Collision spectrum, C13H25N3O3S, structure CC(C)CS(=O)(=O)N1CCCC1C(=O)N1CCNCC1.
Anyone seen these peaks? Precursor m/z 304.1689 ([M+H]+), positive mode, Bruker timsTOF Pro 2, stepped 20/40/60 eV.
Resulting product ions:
70.066 275 C4H8N+
87.092 120 C4H11N2+
115.087 56 C5H11N2O+
184.145 89 C9H18N3O+
190.090 861 C8H16NO2S+
235.112 58 C9H19N2O3S+
304.170 999 C13H26N3O3S+
